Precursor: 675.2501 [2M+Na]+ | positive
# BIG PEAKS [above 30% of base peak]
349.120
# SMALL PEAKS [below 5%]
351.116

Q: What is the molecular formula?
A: C15H22N2O4S
Q: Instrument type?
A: Bruker timsTOF Pro 2
Q: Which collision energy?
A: stepped 20/40/60 eV
Q: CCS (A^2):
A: 253.4
